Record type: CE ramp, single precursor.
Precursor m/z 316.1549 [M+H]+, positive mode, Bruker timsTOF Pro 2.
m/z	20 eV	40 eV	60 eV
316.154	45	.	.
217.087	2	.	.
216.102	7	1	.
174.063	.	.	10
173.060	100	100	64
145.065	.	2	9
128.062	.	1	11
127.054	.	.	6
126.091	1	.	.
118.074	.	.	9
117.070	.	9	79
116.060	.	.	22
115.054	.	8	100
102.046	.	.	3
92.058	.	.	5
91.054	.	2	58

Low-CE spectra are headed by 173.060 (C11H9O2+); high-CE spectra are headed by 115.054 (C9H7+).
FORMULA: C18H21NO4
NAME: rac-(4aR,8aR)-1-(3,7-dimethyl-1-benzofuran-2-carbonyl)-octahydropyrano[3,4-b][1,4]oxazine
SMILES: Cc1c(C(=O)N2CCOC3COCCC32)oc2c(C)cccc12
